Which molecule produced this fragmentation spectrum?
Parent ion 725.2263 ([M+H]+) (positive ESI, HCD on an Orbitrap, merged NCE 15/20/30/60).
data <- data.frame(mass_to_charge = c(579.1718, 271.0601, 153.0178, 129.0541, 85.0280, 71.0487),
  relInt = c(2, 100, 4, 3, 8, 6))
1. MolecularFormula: C33H40O18
2. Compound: Ligustroflavone
3. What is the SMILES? CC1OC(OCC2OC(Oc3cc(O)c4c(=O)cc(-c5ccc(O)cc5)oc4c3)C(OC3OC(C)C(O)C(O)C3O)C(O)C2O)C(O)C(O)C1O
4. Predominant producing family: Oleaceae
